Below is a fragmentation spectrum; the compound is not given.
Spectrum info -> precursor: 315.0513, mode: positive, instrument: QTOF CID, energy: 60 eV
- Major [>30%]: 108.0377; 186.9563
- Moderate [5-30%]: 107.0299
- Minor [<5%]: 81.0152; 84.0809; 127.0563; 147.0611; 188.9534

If [M+H]+ is correct, the neutral compound is 315.0513 - 1.0073 = 314.0440 Da.
The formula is C13H16BrFN2O (+3.2 ppm, RDBE 6).
Given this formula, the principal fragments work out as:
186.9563 C7H5BrF+, loss of C6H12N2O
108.0377 C7H5F+, loss of C6H12BrN2O
107.0299 C7H4F+, loss of C6H13BrN2O
Each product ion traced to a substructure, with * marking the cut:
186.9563 *Cc1cc(F)cc(Br)c1
108.0377 *Cc1cc(*)cc(F)c1
107.0299 *Cc1cc(*)cc(F)c1
These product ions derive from O=C(CNCC1CC1)NCc1cc(F)cc(Br)c1, molecular formula C13H16BrFN2O.
